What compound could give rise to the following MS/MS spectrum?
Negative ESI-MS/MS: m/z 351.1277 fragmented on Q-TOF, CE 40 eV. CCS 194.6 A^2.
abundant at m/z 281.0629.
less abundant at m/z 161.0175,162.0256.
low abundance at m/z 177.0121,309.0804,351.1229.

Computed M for [M-H]-: 351.1277 + 1.0073 = 352.1350
78 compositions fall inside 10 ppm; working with C19H20N4OS (-2.3 ppm; RDBE 12).
Breaking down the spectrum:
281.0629 C15H11N3OS-, loss of C4H8N
177.0121 C8H5N2OS-, loss of C11H14N2
162.0256 C8H6N2S-, loss of C11H13N2O
161.0175 C8H5N2S-, loss of C11H14N2O
Hence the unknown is Cc1cnccc1C(=O)Nc1nc2ccc(CN(C)C3CC3)cc2s1, corresponding to C19H20N4OS.
